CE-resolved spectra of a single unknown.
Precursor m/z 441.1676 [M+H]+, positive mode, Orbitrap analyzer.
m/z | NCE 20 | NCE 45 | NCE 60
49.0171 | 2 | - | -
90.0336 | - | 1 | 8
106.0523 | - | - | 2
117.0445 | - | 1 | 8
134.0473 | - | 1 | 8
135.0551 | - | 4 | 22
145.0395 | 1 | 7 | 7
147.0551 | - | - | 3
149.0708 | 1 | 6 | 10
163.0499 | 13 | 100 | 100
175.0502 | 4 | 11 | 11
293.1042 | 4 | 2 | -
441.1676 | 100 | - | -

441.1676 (C24H21N6O3+) dominates at low energy and 163.0499 (C8H7N2O2+) at high energy.
1. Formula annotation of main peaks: 175.0502 C9H7N2O2+; 163.0499 C8H7N2O2+; 135.0551 C7H7N2O+
2. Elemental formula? C24H20N6O3
3. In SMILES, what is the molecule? COc1ccn2c(C(=O)Nc3ccc(NC(=O)c4cc5ccccn5n4)cc3C)cnc2c1
